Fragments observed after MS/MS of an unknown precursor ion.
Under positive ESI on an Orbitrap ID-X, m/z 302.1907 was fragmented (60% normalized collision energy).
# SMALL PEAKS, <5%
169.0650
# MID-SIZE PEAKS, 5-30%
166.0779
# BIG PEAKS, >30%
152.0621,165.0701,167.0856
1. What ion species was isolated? [M+H]+
2. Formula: C22H23N
3. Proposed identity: N-Benzhydryl-alpha-methylphenethylamine
4. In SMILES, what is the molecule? CC(Cc1ccccc1)NC(c1ccccc1)c1ccccc1
